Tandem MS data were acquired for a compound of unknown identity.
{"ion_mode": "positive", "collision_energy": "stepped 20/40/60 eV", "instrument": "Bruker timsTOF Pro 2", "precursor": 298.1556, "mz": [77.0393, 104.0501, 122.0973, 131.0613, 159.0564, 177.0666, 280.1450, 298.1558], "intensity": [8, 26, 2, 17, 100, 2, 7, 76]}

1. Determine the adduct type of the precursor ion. [M+H-H2O]+
2. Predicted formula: C17H21N3O3
3. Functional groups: amide; phenol; benzene ring; pyrazole
4. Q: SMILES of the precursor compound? Cc1c(C(=O)NCc2cccc(O)c2)cnn1C1CCOCC1
